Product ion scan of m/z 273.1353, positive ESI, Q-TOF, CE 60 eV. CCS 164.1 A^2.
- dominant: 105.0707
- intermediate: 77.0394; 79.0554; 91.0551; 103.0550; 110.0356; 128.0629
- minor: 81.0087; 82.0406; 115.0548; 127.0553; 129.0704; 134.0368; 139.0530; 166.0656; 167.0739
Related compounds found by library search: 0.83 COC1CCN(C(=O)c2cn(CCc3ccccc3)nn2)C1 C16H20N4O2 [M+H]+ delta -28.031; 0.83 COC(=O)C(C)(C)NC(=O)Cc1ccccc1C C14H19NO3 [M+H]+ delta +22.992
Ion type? [M+H]+
Neutral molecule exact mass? 272.1273
Neutral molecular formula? C14H16N4O2
Any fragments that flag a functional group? 91.0551 = benzyl/tropylium, 77.0394 = phenyl
IHD? 9
Output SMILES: CC(CC(=O)Nc1cc(C(N)=O)n[nH]1)c1ccccc1
